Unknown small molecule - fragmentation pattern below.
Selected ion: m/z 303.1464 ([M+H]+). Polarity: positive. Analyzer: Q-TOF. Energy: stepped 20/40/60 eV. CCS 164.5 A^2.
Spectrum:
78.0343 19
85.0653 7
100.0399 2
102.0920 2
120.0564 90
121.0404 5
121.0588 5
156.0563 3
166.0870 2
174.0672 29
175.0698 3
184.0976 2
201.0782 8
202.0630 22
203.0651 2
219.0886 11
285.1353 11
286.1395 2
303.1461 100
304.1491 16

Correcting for [M+H]+, the parent compound comes out at 303.1464 - 1.0073 = 302.1391 Da.
Candidate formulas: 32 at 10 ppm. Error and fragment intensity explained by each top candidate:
C13H23N2O4P -1.4 ppm, 90%
C14H23ClN2O3 -2.0 ppm, 87%
C15H18N4O3 +4.1 ppm, 89%
C9H19N8O2P +7.5 ppm, 79%
Result: C15H18N4O3 (+4.1 ppm, RDBE 9). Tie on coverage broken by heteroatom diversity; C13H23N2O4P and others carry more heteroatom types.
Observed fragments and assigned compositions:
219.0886 C10H11N4O2+, loss of C5H8O
202.0630 C10H8N3O2+, loss of C5H11NO
174.0672 C9H8N3O+, loss of C6H11NO2
120.0564 C6H6N3+, loss of C9H13NO3
78.0343 C5H4N+, loss of C10H15N3O3
Interpreted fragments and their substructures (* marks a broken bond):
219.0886 *NC(=O)CCc1nc(-c2ccccn2)no1
202.0630 *C(=O)CCc1nc(-c2ccccn2)no1
174.0672 *CCc1nc(-c2ccccn2)no1
78.0343 *c1ccccn1
Best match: O=C(CCc1nc(-c2ccccn2)no1)NCC1CCCO1 [C15H18N4O3]
